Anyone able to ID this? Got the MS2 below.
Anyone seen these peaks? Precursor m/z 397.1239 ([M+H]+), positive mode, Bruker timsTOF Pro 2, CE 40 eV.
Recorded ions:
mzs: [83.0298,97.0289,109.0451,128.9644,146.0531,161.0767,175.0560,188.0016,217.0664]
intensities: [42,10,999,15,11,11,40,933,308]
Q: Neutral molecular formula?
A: C18H21FN2O5S
Q: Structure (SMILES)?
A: Cc1oc(S(N)(=O)=O)cc1C(=O)N(Cc1cccc(F)c1)CC1CCCO1
